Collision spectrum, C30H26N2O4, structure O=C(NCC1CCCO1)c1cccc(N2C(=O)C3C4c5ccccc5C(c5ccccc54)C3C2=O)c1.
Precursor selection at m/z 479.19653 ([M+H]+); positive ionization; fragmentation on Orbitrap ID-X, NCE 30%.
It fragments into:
84.08055 4% [C5H10N+] | 85.06451 12% [C5H9O+] | 179.08546 4% [C14H11+] | 200.03420 78% [C11H6NO3+] | 217.06088 10% [C11H9N2O3+] | 301.11865 97% [C16H17N2O4+] | 378.11230 100% [C25H16NO3+] | 479.19662 30% [C30H27N2O4+]
